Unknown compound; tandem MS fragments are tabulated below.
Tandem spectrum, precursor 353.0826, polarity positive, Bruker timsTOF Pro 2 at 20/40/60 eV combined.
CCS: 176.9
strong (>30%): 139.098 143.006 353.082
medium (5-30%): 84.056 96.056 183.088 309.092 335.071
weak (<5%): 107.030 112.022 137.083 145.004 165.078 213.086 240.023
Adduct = [M+H]+
Formula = C15H14ClFN4O3
Groups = carboxylic acid; amide; benzene ring; aryl fluoride; aryl chloride
Smiles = Cc1nnc2n1CC(C(=O)O)N(C(=O)Cc1c(F)cccc1Cl)C2
